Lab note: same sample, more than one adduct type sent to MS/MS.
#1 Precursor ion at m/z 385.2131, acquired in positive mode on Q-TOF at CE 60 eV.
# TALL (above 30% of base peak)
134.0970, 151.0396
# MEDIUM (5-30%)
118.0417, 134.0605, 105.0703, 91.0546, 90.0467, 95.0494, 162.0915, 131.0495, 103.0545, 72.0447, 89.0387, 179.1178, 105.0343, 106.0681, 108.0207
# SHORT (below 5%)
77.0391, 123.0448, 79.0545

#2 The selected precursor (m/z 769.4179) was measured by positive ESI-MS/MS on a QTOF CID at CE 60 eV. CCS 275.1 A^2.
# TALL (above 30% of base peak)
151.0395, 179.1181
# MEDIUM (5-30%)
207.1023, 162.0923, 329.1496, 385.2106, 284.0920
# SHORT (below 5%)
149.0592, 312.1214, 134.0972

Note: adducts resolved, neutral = 384.2058 from 385.2131 as [M+H]+, 384.2053 from 769.4179 as [2M+H]+.
formula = C22H28N2O4
fragments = from the [2M+H]+ precursor, 329.1496 C18H21N2O4+, 207.1023 C12H15O3+, 179.1181 C10H15N2O+, 162.0923 C10H12NO+, 151.0395 C8H7O3+
smiles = COc1ccc(C(=O)NCc2ccc(C(=O)N(C)C)cc2)c(OCC(C)C)c1
